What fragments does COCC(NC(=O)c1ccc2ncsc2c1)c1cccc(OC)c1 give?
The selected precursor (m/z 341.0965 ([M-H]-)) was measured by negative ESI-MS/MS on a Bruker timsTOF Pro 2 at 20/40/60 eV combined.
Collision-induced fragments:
(106.9968 2)  (118.0304 7)  (134.0073 40) [C7H4NS-]  (148.0231 7)  (159.0324 2)  (176.0176 29) [C9H6NOS-]  (294.0475 4) [C16H10N2O2S-]  (296.0638 3) [C16H12N2O2S-]  (309.0709 100) [C17H13N2O2S-]  (341.0971 28) [C18H17N2O3S-]
Ion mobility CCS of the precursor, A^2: 186.6
